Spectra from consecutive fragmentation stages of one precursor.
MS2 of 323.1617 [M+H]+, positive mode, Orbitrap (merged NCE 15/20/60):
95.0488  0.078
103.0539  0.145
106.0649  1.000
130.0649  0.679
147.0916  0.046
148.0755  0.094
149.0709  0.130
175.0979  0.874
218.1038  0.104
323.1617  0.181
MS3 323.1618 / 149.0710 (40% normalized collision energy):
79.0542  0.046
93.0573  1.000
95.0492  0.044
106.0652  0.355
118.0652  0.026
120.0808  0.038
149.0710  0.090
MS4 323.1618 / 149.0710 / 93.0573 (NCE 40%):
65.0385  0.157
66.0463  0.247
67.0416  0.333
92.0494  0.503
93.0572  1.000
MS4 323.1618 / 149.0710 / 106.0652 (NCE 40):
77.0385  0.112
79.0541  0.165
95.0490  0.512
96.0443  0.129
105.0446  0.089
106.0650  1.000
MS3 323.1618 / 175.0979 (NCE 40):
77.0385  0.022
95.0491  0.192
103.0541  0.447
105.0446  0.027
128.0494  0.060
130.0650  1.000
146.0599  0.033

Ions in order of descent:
C17H19N6O+, minus C9H10N4 gives C8H9N2O+, minus C2H2NO gives C6H7N+
C17H19N6O+, minus C9H10N4 gives C8H9N2O+, minus CHNO gives C7H8N+
C17H19N6O+, minus C8H8N2O gives C9H11N4+
Neutral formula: C17H18N6O
Putative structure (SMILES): O=C(NCCc1ccncc1)NCc1cn(-c2ccccc2)nn1
